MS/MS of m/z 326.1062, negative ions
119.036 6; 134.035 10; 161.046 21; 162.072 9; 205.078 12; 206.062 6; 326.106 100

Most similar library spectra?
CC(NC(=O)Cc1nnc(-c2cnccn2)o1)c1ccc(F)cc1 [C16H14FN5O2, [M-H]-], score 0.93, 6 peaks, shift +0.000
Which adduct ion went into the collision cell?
[M-H]-
What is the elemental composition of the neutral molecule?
C15H21NO5S
Fragment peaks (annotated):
205.078 C8H15NO3S-
Does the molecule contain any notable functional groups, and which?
amide, sulfone, methoxy, benzene ring
Compound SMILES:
COc1ccc(OCC(=O)N(C)C2(C)CCS(=O)(=O)C2)cc1
Instrument:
Orbitrap ID-X
Energy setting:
20% (normalized)
